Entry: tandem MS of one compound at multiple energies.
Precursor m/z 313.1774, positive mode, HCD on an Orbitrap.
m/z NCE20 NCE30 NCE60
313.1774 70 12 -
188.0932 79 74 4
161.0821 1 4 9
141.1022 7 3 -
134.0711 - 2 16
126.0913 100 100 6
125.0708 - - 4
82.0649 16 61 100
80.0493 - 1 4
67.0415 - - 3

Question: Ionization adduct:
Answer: [M+H]+
Question: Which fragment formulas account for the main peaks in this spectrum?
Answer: 188.0932 C9H10N5+; 134.0711 C7H8N3+; 82.0649 C5H8N+
Question: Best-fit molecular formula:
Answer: C16H20N6O
Question: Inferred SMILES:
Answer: n1c(C)cc(C)n2ncc(-c3noc(CCC4CCNC4)n3)c12
